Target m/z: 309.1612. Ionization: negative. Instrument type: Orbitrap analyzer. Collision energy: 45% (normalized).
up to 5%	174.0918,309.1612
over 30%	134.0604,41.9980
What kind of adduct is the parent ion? [M-H]-
exact_mass_neutral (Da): 310.1681
Best-fit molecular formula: C19H22N2O2
MS2 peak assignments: 174.0918 C11H12NO-; 134.0604 C8H8NO-; 41.9980 CNO-
Which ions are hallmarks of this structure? 41.9980 = cyanate
Notes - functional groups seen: amide; benzene ring
Resolved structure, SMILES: Cc1ccccc1C(=O)NCC(C)NC(=O)c1ccccc1C
